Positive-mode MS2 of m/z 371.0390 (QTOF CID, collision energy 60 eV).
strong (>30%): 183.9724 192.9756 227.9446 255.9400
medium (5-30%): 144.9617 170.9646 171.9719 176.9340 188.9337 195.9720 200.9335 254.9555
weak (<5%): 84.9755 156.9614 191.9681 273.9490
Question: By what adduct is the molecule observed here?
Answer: [M+H]+
Question: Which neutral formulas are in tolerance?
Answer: C16H16Cl2N2O2S (+2.1 ppm), C14H14N2O6S2 (+6.5 ppm), C11H10ClF3N4O5 (+6.9 ppm); 194 CHNOPSFCl formulas within 10 ppm
Question: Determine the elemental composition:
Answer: C16H16Cl2N2O2S
Question: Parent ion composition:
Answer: C16H17Cl2N2O2S+
Question: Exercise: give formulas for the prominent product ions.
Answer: 255.9400 C10H4Cl2NOS+; 227.9446 C9H4Cl2NS+; 192.9756 C9H4ClNS+
Question: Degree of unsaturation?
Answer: 9
Question: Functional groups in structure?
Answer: amide; benzene ring; morpholine; thiazole; aryl chloride
Question: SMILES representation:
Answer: CC1(C)CN(C(=O)c2csc(-c3ccc(Cl)c(Cl)c3)n2)CCO1
